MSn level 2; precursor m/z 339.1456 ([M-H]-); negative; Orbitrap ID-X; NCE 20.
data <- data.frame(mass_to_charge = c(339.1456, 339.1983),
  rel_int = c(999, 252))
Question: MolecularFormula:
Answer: C18H20N4O3
